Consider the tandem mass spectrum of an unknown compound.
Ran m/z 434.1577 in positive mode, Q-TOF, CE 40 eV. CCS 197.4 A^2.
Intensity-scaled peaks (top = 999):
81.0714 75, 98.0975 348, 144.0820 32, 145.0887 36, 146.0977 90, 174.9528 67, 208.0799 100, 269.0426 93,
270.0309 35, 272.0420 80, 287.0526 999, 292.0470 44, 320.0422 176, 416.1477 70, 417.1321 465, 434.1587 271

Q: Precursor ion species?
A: [M+H]+
Q: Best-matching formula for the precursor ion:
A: C21H28N3O3S2+
Q: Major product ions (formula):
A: 417.1321 C21H25N2O3S2+, 416.1477 C21H26N3O2S2+, 320.0422 C15H14NO3S2+, 272.0420 C11H14NO3S2+, 208.0799 C11H14NOS+, 146.0977 C10H12N+, 98.0975 C6H12N+, 81.0714 C6H9+
Q: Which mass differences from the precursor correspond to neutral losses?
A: H3N (ammonia) to 417.1321; H2O (water) to 416.1477
Q: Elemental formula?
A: C21H27N3O3S2
Q: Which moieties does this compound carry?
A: amide; secondary amine; sulfonamide; benzene ring; piperidine; thiophene
Q: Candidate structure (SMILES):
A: O=C(NCC1CCCCN1)c1sccc1S(=O)(=O)N1Cc2ccccc2C(C)C1
